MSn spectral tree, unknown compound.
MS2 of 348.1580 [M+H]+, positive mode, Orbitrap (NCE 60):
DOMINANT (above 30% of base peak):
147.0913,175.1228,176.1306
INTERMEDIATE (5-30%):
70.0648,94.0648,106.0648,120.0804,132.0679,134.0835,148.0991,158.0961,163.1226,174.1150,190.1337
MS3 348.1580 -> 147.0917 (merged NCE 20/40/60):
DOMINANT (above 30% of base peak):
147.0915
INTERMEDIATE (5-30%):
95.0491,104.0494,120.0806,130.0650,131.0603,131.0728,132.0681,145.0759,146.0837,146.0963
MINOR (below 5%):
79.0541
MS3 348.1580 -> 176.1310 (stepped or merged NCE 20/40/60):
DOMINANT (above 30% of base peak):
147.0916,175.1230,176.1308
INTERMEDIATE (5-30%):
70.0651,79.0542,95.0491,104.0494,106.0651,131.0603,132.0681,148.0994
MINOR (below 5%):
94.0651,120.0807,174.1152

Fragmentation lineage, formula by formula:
C17H23ClN5O+ -(C8H12ClN3O)-> C9H11N2+
C17H23ClN5O+ -(C6H7ClN3O)-> C11H16N2+
Which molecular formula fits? C17H22ClN5O
Best-matching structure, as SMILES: n1c(C)cc(CNc2ncc(Cl)c(OCC)n2)cc1N1CCCC1
